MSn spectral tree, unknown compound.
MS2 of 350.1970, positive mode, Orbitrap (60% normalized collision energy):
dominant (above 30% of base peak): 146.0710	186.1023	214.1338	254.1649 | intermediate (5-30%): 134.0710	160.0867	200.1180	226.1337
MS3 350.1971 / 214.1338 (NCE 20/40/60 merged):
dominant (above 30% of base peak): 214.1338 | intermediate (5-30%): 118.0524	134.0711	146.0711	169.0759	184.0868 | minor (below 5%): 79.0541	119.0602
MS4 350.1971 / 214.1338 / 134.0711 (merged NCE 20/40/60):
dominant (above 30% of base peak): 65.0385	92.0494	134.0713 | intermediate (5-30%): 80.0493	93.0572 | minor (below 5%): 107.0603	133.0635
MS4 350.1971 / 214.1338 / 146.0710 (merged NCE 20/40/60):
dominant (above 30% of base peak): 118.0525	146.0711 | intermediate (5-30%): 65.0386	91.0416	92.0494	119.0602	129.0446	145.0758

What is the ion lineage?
C20H24N5O+, minus C7H8N2O gives C13H16N3+, minus C6H8 gives C7H8N3+
C20H24N5O+, minus C7H8N2O gives C13H16N3+, minus C5H8 gives C8H8N3+
1. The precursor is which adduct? [M+H]+
2. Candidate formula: C20H23N5O
3. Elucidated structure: c1ccc2[nH]c(N3CCC(COc4ccc(C5CC5)nn4)CC3)nc2c1
